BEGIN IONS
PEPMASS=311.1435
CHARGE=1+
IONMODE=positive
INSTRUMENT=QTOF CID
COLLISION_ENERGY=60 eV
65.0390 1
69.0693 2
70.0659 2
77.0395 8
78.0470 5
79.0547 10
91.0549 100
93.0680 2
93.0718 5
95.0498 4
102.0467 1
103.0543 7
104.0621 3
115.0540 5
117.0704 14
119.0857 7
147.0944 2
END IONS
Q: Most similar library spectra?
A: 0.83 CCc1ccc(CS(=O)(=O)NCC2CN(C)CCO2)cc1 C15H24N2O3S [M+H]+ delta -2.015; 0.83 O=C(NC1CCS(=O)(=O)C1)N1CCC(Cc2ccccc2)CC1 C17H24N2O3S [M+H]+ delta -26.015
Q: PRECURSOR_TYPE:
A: [M+H]+
Q: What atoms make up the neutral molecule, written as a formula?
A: C15H22N2O3S
Q: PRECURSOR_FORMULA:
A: C15H23N2O3S+
Q: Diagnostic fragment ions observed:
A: 91.0549 = benzyl/tropylium; 77.0395 = phenyl
Q: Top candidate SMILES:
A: CC(C)c1ccc(S(=O)(=O)NC2(CC(N)=O)CCC2)cc1
